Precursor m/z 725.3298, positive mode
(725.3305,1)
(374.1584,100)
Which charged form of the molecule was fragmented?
[2M+Na]+
What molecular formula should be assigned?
C19H21N5O2
What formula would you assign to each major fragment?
374.1584 C19H21N5NaO2+
Instrument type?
Bruker timsTOF Pro 2
CE:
stepped 20/40/60 eV
CCS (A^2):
264.6
